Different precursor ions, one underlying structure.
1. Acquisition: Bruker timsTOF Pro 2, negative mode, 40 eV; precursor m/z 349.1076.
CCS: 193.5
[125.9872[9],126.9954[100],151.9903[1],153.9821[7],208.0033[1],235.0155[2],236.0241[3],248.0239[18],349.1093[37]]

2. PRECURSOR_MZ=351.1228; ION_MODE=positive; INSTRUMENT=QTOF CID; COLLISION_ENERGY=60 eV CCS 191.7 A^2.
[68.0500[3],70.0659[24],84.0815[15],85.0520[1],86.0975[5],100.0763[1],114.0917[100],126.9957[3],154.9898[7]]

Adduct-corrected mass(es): 350.1149 from 349.1076 as [M-H]-, 350.1155 from 351.1228 as [M+H]+.
1. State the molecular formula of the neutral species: C16H19ClN4O3
2. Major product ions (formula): from the [M+H]+ precursor, 154.9898 C7H4ClO2+, 114.0917 C6H12NO+, 86.0975 C5H12N+, 84.0815 C5H10N+, 70.0659 C4H8N+
3. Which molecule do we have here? 3-chloro-4-hydroxy-N-{1-[2-(morpholin-4-yl)ethyl]-1H-pyrazol-4-yl}benzamide
4. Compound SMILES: O=C(Nc1cnn(CCN2CCOCC2)c1)c1ccc(O)c(Cl)c1
